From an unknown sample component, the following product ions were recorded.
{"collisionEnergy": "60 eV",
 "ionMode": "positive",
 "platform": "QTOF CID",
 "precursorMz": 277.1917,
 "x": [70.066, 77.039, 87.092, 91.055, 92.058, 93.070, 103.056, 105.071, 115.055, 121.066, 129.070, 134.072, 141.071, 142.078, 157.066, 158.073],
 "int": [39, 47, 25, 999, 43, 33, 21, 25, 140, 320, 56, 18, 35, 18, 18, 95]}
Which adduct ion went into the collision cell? [M+H]+. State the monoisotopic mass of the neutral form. 276.1838. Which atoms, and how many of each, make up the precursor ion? C16H25N2O2+. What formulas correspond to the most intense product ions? 158.073 C11H10O+, 129.070 C10H9+, 121.066 C8H9O+, 115.055 C9H7+, 91.055 C7H7+. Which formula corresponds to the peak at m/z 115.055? C9H7+. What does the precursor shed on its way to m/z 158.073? C5H15N2O. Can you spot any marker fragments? 91.055 = benzyl/tropylium; 77.039 = phenyl; 70.066 = pyrrolinium (proline/pyrrolidine immonium). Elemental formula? C16H24N2O2. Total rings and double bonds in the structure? 6. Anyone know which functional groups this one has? amide; methoxy; primary amine; benzene ring; pyrrolidine. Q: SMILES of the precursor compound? COc1ccccc1CC(C)CC(=O)N1CCC(N)C1. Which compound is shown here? 1-[(3R)-3-aminopyrrolidin-1-yl]-4-(2-methoxyphenyl)-3-methylbutan-1-one.
